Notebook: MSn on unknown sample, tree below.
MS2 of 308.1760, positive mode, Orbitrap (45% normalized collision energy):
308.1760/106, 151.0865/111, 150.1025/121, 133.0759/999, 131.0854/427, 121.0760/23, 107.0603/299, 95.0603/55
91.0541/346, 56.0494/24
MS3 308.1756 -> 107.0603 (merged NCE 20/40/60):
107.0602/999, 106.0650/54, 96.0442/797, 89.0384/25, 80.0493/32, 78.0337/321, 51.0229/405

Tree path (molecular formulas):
C19H22N3O+ -(C13H15NO)-> C6H7N2+
{"adduct": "[M+H]+", "formula": "C19H21N3O", "smiles": "O=C(NC1CN(c2ccccn2)C1)C1CCCc2ccccc21"}
